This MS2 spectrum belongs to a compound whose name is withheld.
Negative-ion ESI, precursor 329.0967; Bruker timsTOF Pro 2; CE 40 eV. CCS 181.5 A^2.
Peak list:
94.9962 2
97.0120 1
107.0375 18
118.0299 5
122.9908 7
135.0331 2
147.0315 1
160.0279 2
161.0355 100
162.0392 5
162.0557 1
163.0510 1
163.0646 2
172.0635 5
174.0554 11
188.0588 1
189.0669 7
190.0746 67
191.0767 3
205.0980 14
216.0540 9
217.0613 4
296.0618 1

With [M-H]- as the ion type, we get M = 329.0967 + 1.0073 = 330.1040.
formula_candidates=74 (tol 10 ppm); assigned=C17H18N2O3S; error=+0.5 ppm; rdbe=10
Identify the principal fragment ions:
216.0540 C11H8N2O3-, loss of C6H9S
205.0980 C11H13N2O2-, loss of C6H4OS
190.0746 C10H10N2O2-, loss of C7H7OS
174.0554 C10H8NO2-, loss of C7H9NOS
161.0355 C8H5N2O2-, loss of C9H12OS
Each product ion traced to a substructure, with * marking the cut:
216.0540 *Oc1ccc(NC(*)=O)c(C(=O)NC2CC2)c1
205.0980 *Nc1ccc(OC)cc1C(=O)NC1CC1
190.0746 *Nc1ccc(O*)cc1C(=O)NC1CC1
174.0554 *Oc1ccc(*)c(C(=O)NC2CC2)c1
Match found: C17H18N2O3S / COc1ccc(NC(=O)Cc2cccs2)c(C(=O)NC2CC2)c1
